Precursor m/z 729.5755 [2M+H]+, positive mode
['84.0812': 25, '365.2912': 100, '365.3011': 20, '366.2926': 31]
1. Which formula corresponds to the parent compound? C20H36N4O2
2. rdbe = 5
3. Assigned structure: CN(CC1CCC(NC(=O)C2CCCN2C)CC1)C(=O)C1CCCN1C
4. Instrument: Bruker timsTOF Pro 2
5. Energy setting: 40 eV
6. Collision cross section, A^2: 280.7
